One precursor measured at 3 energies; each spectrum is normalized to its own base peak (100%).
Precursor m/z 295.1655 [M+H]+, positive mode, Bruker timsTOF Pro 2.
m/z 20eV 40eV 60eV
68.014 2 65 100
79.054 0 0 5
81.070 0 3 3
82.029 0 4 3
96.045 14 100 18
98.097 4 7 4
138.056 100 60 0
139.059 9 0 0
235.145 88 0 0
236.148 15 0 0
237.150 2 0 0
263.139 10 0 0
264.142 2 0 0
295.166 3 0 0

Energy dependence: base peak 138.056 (C7H8NO2+) at low CE -> 68.014 (C3H2NO+) at high CE.
fragments	263.139 C14H19N2O3+; 235.145 C13H19N2O2+; 138.056 C7H8NO2+; 96.045 C5H6NO+; 68.014 C3H2NO+
formula	C15H22N2O4
smiles	CCc1noc(C)c1C(=O)NC1(C(=O)OC)CCCCC1
